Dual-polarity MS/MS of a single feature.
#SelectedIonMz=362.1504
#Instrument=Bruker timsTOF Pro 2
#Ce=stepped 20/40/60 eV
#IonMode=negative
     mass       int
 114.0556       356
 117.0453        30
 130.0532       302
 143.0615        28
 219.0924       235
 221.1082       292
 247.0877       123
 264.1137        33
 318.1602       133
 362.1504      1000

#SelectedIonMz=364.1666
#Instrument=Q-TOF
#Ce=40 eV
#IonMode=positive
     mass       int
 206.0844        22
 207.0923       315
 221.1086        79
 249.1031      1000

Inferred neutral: 363.1577 from 362.1504 as [M-H]-; 363.1593 from 364.1666 as [M+H]+
- Anyone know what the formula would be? C21H21N3O3
- Label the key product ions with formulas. from the [M-H]- precursor, 318.1602 C20H20N3O-; 247.0877 C16H11N2O-; 221.1082 C15H13N2-; 219.0924 C15H11N2-; 114.0556 C5H8NO2-
- Report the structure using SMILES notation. O=C(O)C1CCN(C(=O)CCc2nc3ccccc3n2-c2ccccc2)C1
- Common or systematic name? 1-[3-(1-phenyl-1H-1,3-benzodiazol-2-yl)propanoyl]pyrrolidine-3-carboxylic acid
